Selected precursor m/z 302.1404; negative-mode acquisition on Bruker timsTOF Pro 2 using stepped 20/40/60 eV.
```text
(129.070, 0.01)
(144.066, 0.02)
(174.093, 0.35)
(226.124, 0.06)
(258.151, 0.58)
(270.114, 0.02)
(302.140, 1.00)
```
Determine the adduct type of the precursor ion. [M-H]-
Proposed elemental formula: C17H21NO4
Neutral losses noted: CO2 (carbon dioxide) to 258.151
Which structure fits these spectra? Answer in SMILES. COC1(C(=O)O)CCN(C(=O)C2CCc3ccccc3C2)C1
